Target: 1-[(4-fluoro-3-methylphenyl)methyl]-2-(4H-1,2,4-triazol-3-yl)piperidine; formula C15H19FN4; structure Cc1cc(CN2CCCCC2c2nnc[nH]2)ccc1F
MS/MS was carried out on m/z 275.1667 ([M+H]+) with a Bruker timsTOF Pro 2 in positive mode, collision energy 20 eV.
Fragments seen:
275.1673	100
123.0608	68
206.1347	58
151.0985	14
84.0804	10
192.0936	9
